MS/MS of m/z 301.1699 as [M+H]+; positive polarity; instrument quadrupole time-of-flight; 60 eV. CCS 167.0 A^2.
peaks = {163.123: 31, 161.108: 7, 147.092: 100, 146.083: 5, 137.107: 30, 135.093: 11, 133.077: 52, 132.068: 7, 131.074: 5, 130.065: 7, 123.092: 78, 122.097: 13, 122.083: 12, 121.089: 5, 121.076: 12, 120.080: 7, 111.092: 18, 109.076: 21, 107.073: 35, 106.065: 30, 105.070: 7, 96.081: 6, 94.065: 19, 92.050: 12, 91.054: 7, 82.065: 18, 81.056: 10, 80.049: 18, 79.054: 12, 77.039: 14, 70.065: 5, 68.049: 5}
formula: C13H24N4O2S
smiles: Cc1nn(C)c(C)c1C1CCCN1CCCS(N)(=O)=O
